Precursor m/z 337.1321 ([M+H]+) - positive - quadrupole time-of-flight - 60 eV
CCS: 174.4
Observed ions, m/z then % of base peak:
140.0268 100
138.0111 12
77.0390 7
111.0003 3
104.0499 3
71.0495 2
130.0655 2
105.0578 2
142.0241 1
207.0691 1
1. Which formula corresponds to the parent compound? C17H21ClN2O3
2. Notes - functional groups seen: carboxylic acid; lactam; tertiary amine; benzene ring; aryl chloride
3. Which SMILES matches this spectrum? CN(CC1(CC(=O)O)CC1)C1CCN(c2ccccc2Cl)C1=O
4. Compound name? 2-[1-({[1-(2-chlorophenyl)-2-oxopyrrolidin-3-yl](methyl)amino}methyl)cyclopropyl]acetic acid
